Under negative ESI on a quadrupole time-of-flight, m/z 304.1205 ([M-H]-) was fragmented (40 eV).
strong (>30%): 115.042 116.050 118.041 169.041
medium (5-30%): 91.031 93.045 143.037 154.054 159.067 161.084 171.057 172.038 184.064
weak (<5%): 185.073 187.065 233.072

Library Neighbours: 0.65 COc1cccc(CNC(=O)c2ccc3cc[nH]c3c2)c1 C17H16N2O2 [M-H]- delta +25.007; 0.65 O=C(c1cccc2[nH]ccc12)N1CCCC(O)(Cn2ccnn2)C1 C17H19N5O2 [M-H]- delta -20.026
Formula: C17H15N5O
Fragments: 172.038 C8H4N4O-; 169.041 C10H5N2O-; 118.041 C6H4N3-; 116.050 C8H6N-; 115.042 C8H5N-
Groups: amide; benzene ring; pyridine; indole
Smiles: CN(Cc1nnc2ccccn12)C(=O)c1cc2ccccc2[nH]1
